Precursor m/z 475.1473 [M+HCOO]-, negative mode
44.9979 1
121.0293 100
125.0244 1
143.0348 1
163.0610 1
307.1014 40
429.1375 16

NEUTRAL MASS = 430.1475
FORMULA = C19H26O11
NEUTRAL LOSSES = CH2O2 (formic acid from the adduct) to 429.1375
CLASS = Organic oxygen compounds > Organooxygen compounds > Carbohydrates and carbohydrate conjugates
SMILES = C1(COC(=O)c2ccccc2)OC(OC2COC(CO)C(O)C2O)C(O)C(O)C1O
INSTRUMENT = Orbitrap ID-X
COLLISION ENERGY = 15% (normalized)
